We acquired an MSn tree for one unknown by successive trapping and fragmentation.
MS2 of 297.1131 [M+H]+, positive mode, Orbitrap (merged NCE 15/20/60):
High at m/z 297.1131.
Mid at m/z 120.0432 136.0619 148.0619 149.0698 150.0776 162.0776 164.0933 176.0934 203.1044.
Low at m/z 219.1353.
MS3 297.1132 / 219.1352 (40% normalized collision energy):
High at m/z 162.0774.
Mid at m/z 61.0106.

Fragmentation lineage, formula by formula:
C11H17N6O2S+, minus CH2O2S gives C10H15N6+
Which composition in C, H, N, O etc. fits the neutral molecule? C11H16N6O2S. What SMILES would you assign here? CC1CN(c2ncnc3nc[nH]c23)CCN1S(C)(=O)=O.
